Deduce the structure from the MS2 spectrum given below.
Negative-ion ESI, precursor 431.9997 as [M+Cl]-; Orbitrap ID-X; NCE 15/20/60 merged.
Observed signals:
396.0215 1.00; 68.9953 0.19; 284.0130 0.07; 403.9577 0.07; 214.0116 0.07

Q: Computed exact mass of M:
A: 397.0304
Q: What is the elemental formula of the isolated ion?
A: C16H10Cl2F6NO2-
Q: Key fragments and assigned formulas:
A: 396.0215 C16H9ClF6NO2-, 214.0116 C9H3F3NO2-, 68.9953 CF3-
Q: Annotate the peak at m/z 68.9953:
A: CF3-
Q: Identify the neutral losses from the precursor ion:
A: ClH (hydrogen chloride) to 396.0215
Q: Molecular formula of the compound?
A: C16H10ClF6NO2
Q: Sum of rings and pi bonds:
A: 9
Q: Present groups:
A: amide; alcohol; benzene ring; trifluoromethyl; aryl chloride
Q: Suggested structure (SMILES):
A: O=C(Nc1ccc(C(O)(C(F)(F)F)C(F)(F)F)cc1)c1ccccc1Cl
